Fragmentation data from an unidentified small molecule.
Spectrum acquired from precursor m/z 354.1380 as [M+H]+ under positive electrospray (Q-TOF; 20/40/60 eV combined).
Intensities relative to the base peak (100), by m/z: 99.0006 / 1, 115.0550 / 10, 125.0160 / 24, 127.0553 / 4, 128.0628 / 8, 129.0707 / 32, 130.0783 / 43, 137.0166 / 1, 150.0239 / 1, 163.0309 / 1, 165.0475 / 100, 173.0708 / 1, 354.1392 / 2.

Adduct [M+H]+ -> M = 354.1380 - 1.0073 = 353.1307 Da
65 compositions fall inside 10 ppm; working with C20H20ClN3O (+3.5 ppm; RDBE 12).
My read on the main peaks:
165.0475 C10H10Cl+, loss of C10H11N3O
130.0783 C10H10+, loss of C10H11ClN3O
129.0707 C10H9+, loss of C10H12ClN3O
128.0628 C10H8+, loss of C10H13ClN3O
127.0553 C10H7+, loss of C10H14ClN3O
125.0160 C7H6Cl+, loss of C13H15N3O; chlorobenzyl
115.0550 C9H7+, loss of C11H14ClN3O
Answer: C20H20ClN3O, Cc1cccn2c(=O)cc(CNC(c3ccc(Cl)cc3)C3CC3)nc12
